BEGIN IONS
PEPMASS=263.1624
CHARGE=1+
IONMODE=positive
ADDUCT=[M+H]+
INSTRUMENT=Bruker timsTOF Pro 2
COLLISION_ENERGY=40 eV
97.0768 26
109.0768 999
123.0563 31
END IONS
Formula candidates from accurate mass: C12H18N6O (+3.5 ppm), C11H23ClN4O (-3.5 ppm), C12H26N2S2 (+5.3 ppm), C17H20F2 (+6.9 ppm), C11H22N2O5 (+8.6 ppm); 12 CHNOPSFCl formulas within 10 ppm. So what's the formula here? C12H18N6O. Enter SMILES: n1c(CNc2[nH]ncc2C(=O)N(C)C)cc(C)n1C.
